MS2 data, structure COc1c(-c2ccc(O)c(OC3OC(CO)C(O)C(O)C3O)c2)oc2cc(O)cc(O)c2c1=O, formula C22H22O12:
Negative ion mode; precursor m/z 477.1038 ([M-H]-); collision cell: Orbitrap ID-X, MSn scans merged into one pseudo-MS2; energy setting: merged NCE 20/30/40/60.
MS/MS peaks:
high (>30%):
300.0256 / 315.0491 / 271.0233
mid (5-30%):
255.0286 / 243.0287 / 477.1014 / 148.0165 / 199.0395 / 227.0341 / 108.0217 / 299.0178
low (<5%):
215.0343
